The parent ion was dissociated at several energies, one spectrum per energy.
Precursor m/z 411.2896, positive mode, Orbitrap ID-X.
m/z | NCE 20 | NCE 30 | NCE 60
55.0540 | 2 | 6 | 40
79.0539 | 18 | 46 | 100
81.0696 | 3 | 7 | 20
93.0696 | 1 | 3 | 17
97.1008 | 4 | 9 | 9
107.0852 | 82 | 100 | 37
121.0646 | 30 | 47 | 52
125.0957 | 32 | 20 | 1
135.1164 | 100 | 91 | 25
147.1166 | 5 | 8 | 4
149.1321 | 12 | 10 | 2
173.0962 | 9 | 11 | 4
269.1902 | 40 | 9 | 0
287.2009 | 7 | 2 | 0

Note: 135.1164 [C10H15+] is the top peak at low CE, replaced by 79.0539 [C6H7+] once the energy is high.
1. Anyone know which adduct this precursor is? [M+H]+
2. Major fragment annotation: 269.1902 C19H25O+; 173.0962 C12H13O+; 149.1321 C11H17+; 135.1164 C10H15+; 125.0957 C8H13O+; 121.0646 C8H9O+; 107.0852 C8H11+; 93.0696 C7H9+
3. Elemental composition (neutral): C27H38O3
4. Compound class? Lipids and lipid-like molecules > Steroids and steroid derivatives > Steroid esters
5. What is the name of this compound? Boldenone Cypionate
6. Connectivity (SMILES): CC12C=CC(=O)C=C1CCC1C2CCC2(C)C(OC(=O)CCC3CCCC3)CCC12
